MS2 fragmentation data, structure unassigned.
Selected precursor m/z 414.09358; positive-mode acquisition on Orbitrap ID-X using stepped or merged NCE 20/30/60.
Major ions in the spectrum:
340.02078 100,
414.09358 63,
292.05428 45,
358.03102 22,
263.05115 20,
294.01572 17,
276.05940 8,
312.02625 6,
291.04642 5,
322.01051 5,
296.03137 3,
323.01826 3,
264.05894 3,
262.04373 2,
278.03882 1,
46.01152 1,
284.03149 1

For [M+H]+ the neutral molecule weighs 414.09358 - 1.0073 = 413.0863.
Mass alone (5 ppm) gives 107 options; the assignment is C20H19N3O3S2, error -1.2 ppm, RDBE 13.
Key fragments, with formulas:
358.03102 C16H12N3O3S2+, loss of butene (C4H8)
340.02078 C16H10N3O2S2+, loss of C4H10O
322.01051 C16H8N3OS2+, loss of C4H12O2
312.02625 C15H10N3OS2+, loss of C5H10O2
294.01572 C15H8N3S2+, loss of C5H12O3
292.05428 C16H10N3OS+, loss of C4H10O2S
276.05940 C16H10N3S+, loss of C4H10O3S
Likely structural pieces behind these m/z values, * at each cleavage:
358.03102 *S(=O)(=O)c1cc2c(Nc3ccc4scnc4c3)ccnc2cc1O
340.02078 *c1cc2nccc(Nc3ccc4scnc4c3)c2cc1S(*)(=O)=O
292.05428 *c1cc2c(Nc3ccc4scnc4c3)ccnc2cc1O
276.05940 *c1cc2nccc(Nc3ccc4scnc4c3)c2cc1*
The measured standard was 4-(benzo[d]thiazol-5-ylamino)-6-(tert-butylsulfonyl)quinolin-7-ol (C20H19N3O3S2), SMILES CC(C)(C)S(=O)(=O)c1cc2c(Nc3ccc4scnc4c3)ccnc2cc1O.
